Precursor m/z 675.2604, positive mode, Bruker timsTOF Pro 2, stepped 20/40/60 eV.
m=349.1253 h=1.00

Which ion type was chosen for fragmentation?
[2M+Na]+
Molecular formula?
C15H17F3N4O
